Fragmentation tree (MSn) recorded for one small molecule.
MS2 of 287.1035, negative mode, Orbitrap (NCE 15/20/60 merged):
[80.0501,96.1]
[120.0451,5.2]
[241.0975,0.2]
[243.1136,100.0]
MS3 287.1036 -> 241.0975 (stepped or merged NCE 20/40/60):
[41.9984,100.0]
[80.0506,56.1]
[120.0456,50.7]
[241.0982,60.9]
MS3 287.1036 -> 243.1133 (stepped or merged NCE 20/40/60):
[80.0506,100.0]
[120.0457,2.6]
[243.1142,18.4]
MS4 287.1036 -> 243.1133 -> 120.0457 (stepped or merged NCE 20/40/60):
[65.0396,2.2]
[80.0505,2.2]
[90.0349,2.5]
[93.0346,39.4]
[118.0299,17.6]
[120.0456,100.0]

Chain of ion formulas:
C15H15N2O4- -(CH2O2)-> C14H13N2O2-
C15H15N2O4- -(CO2)-> C14H15N2O2- -(C7H9NO)-> C7H6NO-
Q: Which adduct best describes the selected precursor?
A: [M-H]-
Q: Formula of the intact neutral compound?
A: C15H16N2O4
Q: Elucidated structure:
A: c1(C(=O)NC(C(=O)O)c2ccc(OC)cc2)c[nH]cc1C
